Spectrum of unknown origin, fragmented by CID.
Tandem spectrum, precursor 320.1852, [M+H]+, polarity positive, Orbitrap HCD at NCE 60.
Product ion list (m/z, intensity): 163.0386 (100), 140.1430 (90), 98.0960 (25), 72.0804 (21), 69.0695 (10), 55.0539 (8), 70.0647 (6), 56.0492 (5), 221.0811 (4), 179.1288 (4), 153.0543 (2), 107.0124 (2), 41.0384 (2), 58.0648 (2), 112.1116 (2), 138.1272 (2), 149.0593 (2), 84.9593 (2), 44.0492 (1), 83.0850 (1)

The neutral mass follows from [M+H]+ as 320.1852 - 1.0073 = 319.1779 Da.
Filtering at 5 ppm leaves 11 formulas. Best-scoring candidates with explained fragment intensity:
C16H27F2NOS -0.7 ppm, 95%
C13H26ClN5O2 +1.3 ppm, 95%
C18H25NO4 -1.4 ppm, 98%
C12H26N5O3P +1.9 ppm, 62%
C11H25N7O2S -3.5 ppm, 64%
Fragment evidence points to C18H25NO4; deviation -1.4 ppm, 7 rings plus double bonds.
Here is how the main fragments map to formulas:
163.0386 C9H7O3+, loss of C9H19NO
140.1430 C9H18N+, loss of C9H8O4
98.0960 C6H12N+, loss of C12H14O4
72.0804 C4H10N+, loss of C14H16O4
69.0695 C5H9+, loss of C13H17NO4
The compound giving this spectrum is 1-(4-methylpiperidin-1-yl)propan-2-yl 2,3-dihydro-1,4-benzodioxine-6-carboxylate, C18H25NO4, SMILES CC1CCN(CC(C)OC(=O)c2ccc3c(c2)OCCO3)CC1.
Note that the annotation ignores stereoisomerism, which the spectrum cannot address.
